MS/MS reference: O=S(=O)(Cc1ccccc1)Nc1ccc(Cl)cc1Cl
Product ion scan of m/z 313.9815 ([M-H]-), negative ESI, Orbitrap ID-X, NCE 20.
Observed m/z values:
# m/e	rel_int	Ion
153.0007	3	C7H5O2S-
158.9641	17	C6H3Cl2N-
159.9719	4	C6H4Cl2N-
222.9258	27	C6H3Cl2NO2S-
313.9806	100	C13H10Cl2NO2S-
